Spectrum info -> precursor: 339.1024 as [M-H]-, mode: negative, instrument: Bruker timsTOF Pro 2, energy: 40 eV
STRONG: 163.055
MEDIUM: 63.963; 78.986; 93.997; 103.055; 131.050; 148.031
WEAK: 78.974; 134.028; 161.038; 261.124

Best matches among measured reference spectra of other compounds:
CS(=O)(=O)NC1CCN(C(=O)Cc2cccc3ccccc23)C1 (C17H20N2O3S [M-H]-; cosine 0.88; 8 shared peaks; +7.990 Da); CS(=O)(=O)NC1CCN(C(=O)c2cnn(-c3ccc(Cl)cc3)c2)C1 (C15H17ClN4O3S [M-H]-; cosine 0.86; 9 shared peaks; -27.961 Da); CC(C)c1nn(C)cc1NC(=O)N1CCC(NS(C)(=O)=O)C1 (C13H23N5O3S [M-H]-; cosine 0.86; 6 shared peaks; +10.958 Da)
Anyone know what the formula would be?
C15H20N2O5S
What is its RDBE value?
7
Elucidated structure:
C(CC(=O)N1CCC(NS(C)(=O)=O)C1)c1ccccc1C(=O)O
